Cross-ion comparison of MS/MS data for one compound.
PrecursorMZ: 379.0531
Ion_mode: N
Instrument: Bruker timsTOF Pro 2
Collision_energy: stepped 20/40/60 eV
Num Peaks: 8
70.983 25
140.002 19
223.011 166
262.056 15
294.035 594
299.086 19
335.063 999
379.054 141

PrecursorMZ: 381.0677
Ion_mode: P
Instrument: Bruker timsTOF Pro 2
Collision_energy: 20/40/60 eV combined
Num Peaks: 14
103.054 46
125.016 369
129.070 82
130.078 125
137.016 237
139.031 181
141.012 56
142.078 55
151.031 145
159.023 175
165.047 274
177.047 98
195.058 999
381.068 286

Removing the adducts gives 380.0604 from 379.0531 as [M-H]-; 380.0604 from 381.0677 as [M+H]+.
{"formula": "C17H17ClN2O4S", "fragments": "from the [M+H]+ precursor, 195.058 C11H12ClO+; 165.047 C10H10Cl+; 139.031 C8H8Cl+; 137.016 C8H6Cl+; 125.016 C7H6Cl+", "smiles": "O=C(O)c1csc(CNC(=O)C2(c3ccc(Cl)cc3)CCOCC2)n1"}
